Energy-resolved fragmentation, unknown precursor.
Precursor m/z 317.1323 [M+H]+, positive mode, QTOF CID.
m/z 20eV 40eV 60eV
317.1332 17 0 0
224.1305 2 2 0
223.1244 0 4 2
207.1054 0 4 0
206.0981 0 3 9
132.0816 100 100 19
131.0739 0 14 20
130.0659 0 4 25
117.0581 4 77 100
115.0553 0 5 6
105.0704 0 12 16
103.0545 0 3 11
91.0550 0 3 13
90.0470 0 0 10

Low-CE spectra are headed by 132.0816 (C9H10N+); high-CE spectra are headed by 117.0581 (C8H7N+).
Q: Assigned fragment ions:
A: 132.0816 C9H10N+, 131.0739 C9H9N+, 130.0659 C9H8N+, 117.0581 C8H7N+, 105.0704 C8H9+, 103.0545 C8H7+, 91.0550 C7H7+
Q: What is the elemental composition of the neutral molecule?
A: C17H20N2O2S
Q: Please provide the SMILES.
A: CCS(=O)(=O)c1ccccc1NCc1ccc2c(c1)CNC2
Q: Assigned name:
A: N-[(2,3-dihydro-1H-isoindol-5-yl)methyl]-2-(ethanesulfonyl)aniline
